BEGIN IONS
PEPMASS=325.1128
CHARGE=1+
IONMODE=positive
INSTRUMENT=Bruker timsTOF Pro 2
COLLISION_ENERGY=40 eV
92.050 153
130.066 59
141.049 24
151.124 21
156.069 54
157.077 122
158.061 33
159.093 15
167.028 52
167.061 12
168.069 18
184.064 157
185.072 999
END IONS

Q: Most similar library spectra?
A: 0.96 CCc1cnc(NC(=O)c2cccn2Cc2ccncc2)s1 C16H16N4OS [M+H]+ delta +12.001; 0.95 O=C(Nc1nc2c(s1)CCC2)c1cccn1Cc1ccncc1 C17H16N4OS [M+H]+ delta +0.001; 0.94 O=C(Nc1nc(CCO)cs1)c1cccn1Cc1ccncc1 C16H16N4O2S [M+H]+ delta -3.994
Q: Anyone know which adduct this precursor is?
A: [M+H]+
Q: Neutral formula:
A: C17H16N4OS
Q: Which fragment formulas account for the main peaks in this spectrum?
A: 185.072 C11H9N2O+; 184.064 C11H8N2O+; 157.077 C10H9N2+; 156.069 C10H8N2+; 92.050 C6H6N+
Q: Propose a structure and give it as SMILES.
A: O=C(Nc1ncc(C2CC2)s1)c1cccn1Cc1ccncc1
